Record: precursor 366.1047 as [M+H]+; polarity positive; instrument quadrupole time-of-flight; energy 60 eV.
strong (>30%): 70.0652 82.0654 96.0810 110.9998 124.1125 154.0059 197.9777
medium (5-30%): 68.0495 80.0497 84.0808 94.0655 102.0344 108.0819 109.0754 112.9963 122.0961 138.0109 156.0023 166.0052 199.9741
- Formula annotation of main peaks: 154.0059 C7H5ClNO+; 124.1125 C8H14N+; 96.0810 C6H10N+
- Assignment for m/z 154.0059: C7H5ClNO+
- Assign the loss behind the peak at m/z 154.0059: C10H16N2OS
- Are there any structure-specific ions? 84.0808 = tetrahydropyridinium (piperidine type)
- Give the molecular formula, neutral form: C17H20ClN3O2S
- How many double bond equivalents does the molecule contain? 9
- Detected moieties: amide; tertiary amine; thioether; benzene ring; piperidine; aryl chloride
- Suggested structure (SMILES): O=C(CSc1nc2cc(Cl)ccc2o1)NC1CCN(C2CC2)CC1
- Compound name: 2-[(5-chloro-1,3-benzoxazol-2-yl)sulfanyl]-N-(1-cyclopropylpiperidin-4-yl)acetamide
